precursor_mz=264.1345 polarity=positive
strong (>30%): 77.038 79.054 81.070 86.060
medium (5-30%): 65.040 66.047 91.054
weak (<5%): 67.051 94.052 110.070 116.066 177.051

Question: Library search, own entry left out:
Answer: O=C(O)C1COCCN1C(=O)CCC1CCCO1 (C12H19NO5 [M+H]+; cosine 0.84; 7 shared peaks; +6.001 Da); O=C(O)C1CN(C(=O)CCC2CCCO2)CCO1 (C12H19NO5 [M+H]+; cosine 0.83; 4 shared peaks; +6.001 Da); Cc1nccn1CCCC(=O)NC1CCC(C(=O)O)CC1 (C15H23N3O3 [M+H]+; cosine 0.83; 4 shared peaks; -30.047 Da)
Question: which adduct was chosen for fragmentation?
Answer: [M+H]+
Question: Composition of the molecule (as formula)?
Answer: C13H17N3O3
Question: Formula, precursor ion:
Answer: C13H18N3O3+
Question: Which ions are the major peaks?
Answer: 86.060 C4H8NO+, 81.070 C6H9+, 79.054 C6H7+, 77.038 C6H5+, 65.040 C5H5+
Question: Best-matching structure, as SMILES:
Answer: O=C(C1CC1C1CC1)N1CCOCC1c1ncon1
Question: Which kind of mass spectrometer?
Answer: Bruker timsTOF Pro 2
Question: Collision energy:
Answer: 60 eV
Question: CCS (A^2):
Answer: 156.2
